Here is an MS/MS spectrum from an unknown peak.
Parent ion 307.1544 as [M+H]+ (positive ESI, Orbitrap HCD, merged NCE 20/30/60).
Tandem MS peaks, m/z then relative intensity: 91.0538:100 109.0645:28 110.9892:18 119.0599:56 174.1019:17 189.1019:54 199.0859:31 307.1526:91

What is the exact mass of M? 306.1481. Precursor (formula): C18H19N4O+. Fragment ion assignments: 174.1019 C10H12N3+; 91.0538 C7H7+. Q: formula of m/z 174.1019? C10H12N3+. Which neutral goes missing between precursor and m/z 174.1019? C8H7NO. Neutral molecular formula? C18H18N4O. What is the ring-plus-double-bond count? 12. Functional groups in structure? ketone, aniline nitrogen, benzene ring. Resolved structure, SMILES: CC(=O)c1nnc(-c2ccc(C)cc2)n1Nc1ccc(C)cc1.
